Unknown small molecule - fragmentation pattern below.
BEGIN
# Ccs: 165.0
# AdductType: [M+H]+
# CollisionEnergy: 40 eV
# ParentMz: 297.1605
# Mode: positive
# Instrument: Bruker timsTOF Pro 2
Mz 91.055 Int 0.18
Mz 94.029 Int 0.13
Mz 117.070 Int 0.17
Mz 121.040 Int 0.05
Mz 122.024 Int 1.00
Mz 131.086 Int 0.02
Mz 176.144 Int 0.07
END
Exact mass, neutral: 296.1525
What's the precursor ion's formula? C18H21N2O2+
Annotated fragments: 176.144 C12H18N+, 122.024 C6H4NO2+, 121.040 C6H5N2O+, 117.070 C9H9+, 94.029 C5H4NO+, 91.055 C7H7+
Assignment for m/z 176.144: C12H18N+
Seeing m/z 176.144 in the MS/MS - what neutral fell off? C6H3NO2
Class-specific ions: 91.055 = benzyl/tropylium
Chemical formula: C18H20N2O2
What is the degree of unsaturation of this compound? 10
Which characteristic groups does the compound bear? amide, phenol, benzene ring, pyridine, pyrrolidine
Which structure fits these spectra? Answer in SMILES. O=C(c1cccnc1O)N1CCCC1CCc1ccccc1
